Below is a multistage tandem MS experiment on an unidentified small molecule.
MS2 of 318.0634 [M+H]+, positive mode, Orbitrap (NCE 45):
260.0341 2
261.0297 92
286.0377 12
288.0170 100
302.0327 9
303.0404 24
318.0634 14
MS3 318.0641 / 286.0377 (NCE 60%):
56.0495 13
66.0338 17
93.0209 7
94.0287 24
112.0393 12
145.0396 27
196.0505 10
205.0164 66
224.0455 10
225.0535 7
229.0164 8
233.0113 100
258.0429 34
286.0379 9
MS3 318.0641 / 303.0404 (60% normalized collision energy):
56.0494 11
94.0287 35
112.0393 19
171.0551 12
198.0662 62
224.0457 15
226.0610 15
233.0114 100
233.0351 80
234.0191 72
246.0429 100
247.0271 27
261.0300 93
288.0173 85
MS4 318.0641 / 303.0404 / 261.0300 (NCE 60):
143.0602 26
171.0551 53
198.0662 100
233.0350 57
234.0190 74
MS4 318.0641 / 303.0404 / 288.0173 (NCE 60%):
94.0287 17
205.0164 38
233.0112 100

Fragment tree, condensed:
C15H13ClN3O3+, minus CH4O gives C14H9ClN3O2+
C15H13ClN3O3+, minus CH3 gives C14H10ClN3O3+, minus C2H2O gives C12H8ClN3O2+
C15H13ClN3O3+, minus CH3 gives C14H10ClN3O3+, minus CH3 gives C13H7ClN3O3+
Molecular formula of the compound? C15H12ClN3O3
Tentative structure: COc1c(Cl)cc(-c2nc3ncccc3o2)cc1NC(C)=O
